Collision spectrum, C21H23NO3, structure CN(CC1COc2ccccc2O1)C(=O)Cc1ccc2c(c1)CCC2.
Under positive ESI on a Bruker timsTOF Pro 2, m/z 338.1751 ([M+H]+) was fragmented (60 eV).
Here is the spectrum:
Abundant	131.0858 [C10H11+] / 91.0544 [C7H7+]
Less abundant	116.0622 [C9H8+] / 115.0543 [C9H7+] / 129.0703 [C10H9+] / 103.0544 [C8H7+] / 77.0388 [C6H5+]
Ion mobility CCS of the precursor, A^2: 180.4
